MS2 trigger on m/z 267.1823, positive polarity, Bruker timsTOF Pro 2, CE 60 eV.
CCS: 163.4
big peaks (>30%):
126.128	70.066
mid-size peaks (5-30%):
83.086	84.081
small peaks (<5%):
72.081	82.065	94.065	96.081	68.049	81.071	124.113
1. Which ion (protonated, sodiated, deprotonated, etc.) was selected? [M+H]+
2. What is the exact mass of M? 266.1743
3. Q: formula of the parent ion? C13H23N4O2+
4. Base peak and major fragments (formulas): 126.128 C8H16N+, 83.086 C6H11+, 70.066 C4H8N+
5. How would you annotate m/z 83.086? C6H11+
6. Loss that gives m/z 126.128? C5H7N3O2
7. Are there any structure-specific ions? 70.066 = pyrrolinium (proline/pyrrolidine immonium)
8. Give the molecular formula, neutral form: C13H22N4O2
9. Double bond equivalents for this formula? 5
10. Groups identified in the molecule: amide, tertiary amine, pyrrolidine
11. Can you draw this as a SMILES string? n1oc(C)nc1CNC(=O)C(C)N1C(C)CCC1C
